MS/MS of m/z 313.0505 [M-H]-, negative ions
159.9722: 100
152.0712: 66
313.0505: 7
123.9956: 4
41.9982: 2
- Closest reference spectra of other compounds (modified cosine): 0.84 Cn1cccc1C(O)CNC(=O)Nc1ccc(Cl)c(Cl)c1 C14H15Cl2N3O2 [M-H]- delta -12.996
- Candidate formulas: C18H12F2OS (+0.3 ppm), C10H16F2N2O3S2 (+2.3 ppm), C14H16Cl2N2O2 (-3.5 ppm), C7H15ClF4N4OS (-4.3 ppm); 42 CHNOPSFCl formulas within 5 ppm
- Molecular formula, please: C14H16Cl2N2O2
- Report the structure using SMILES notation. NC(=O)C1CCCCC1C(=O)Nc1ccc(Cl)c(Cl)c1
- What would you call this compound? Lu AF21934
- Which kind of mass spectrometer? Orbitrap ID-X
- Which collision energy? merged NCE 15/20/60
